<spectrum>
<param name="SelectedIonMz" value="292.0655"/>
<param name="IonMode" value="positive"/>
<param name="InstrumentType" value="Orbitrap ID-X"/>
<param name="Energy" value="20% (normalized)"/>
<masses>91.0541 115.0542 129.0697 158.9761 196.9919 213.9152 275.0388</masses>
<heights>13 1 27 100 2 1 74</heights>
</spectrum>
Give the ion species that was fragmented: [M+H]+
Theoretical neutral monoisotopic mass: 291.0582
Formulas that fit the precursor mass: C16H15Cl2N (+0.2 ppm), C9H8F3N5O3 (+1.0 ppm), C11H12ClF2N3O2 (-1.3 ppm), C6H9F4N5O4 (-2.9 ppm), C6H15ClFN5O3S (+4.8 ppm); 23 CHNOPSFCl formulas within 5 ppm
Neutral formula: C16H15Cl2N
State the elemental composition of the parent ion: C16H16Cl2N+
Do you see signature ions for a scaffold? 91.0541 = benzyl/tropylium
Substructures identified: primary amine, benzene ring, aryl chloride
SMILES: NC1CCC(c2ccc(Cl)c(Cl)c2)c2ccccc21
Best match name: Dasotraline
